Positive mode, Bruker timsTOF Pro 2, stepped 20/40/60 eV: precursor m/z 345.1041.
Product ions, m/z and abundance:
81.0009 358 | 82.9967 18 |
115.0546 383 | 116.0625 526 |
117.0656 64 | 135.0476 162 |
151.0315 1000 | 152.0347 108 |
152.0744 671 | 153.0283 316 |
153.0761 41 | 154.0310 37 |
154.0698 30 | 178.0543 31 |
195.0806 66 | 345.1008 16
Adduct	[M+H]+
Precursor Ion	C15H22ClN2O3S+
Formula	C15H21ClN2O3S
Rdbe	6
Groups	urea; benzene ring; aryl chloride
Smiles	CC(CCS(C)(=O)=O)NC(=O)NC1CCc2cc(Cl)ccc21
